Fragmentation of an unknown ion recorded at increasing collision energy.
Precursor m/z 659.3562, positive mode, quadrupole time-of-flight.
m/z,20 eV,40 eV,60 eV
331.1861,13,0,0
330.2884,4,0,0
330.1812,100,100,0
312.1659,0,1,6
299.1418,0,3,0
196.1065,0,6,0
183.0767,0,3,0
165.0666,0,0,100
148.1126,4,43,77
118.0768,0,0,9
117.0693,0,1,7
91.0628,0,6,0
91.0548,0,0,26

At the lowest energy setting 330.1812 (C18H24N3O3+) is the base peak; at the highest, 165.0666 (C8H9N2O2+) is.
adduct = [2M+H]+
fragments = 330.1812 C18H24N3O3+; 165.0666 C8H9N2O2+; 148.1126 C10H14N+; 91.0548 C7H7+
formula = C18H23N3O3
smiles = Cc1c(C(=O)N(C)C(CO)Cc2ccccc2)nn2c1OCCC2
name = N-(1-hydroxy-3-phenylpropan-2-yl)-N,3-dimethyl-5H,6H,7H-pyrazolo[3,2-b][1,3]oxazine-2-carboxamide
